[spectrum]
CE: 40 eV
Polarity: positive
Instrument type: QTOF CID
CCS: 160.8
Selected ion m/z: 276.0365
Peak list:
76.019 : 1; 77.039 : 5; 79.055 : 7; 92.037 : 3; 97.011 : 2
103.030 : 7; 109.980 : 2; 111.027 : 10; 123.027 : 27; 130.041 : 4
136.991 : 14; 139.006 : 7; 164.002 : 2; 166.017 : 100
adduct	[M+H]+
neutral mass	275.0284
precursor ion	C13H11ClN3S+
fragments	166.017 C7H5ClN3+; 136.991 C6H2ClN2+; 123.027 C7H7S+
formula	C13H10ClN3S
rdbe	10
groups	nitrile; pyridine; thiophene; aryl chloride
smiles	N#Cc1cnc(N2CCc3sccc3C2)c(Cl)c1
